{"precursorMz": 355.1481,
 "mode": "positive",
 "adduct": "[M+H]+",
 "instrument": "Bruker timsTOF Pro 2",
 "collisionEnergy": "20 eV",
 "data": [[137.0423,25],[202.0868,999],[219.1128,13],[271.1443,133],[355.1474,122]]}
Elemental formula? C20H22N2O2S. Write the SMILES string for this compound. O=C1CCCN1Cc1ccc(C(=O)N2CCCC2c2cccs2)cc1.
